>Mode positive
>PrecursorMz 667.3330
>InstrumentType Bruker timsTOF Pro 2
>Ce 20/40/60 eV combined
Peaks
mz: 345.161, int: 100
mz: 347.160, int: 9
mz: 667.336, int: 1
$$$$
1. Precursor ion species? [2M+Na]+
2. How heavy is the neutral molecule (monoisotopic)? 322.1715
3. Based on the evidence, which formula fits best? C17H26N2O2S
